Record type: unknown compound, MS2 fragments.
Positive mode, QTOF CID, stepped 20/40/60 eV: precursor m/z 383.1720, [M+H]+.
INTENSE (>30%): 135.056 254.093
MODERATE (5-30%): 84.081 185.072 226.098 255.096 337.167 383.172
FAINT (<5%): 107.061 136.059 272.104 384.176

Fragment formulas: 337.167 C19H21N4O2+; 254.093 C14H12N3O2+; 226.098 C13H12N3O+; 185.072 C11H9N2O+; 135.056 C7H7N2O+. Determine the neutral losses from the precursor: CH2O2 (formic acid (or H2O + CO)) to 337.167. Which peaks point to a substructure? 84.081 = tetrahydropyridinium (piperidine type). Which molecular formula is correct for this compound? C20H22N4O4. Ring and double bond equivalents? 12. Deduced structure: Cc1ncc(C(=O)Nc2cccc(C(=O)N3CCCCC3C(=O)O)c2)c(C)n1.
